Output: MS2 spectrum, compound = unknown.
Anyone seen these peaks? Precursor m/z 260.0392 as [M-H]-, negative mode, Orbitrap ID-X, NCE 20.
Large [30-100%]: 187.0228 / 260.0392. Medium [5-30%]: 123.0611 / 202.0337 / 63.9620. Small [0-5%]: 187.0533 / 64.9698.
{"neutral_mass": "261.0471", "precursor_ion": "C10H11FNO4S-", "fragments": "202.0337 C8H9FNO2S-; 187.0228 C8H8FO2S-; 123.0611 C8H8F-; 63.9620 O2S-", "formula": "C10H12FNO4S", "rdbe": "5", "groups": "carboxylic acid; sulfonamide; benzene ring; aryl fluoride", "smiles": "Cc1cc(F)cc(C)c1S(=O)(=O)NCC(=O)O"}
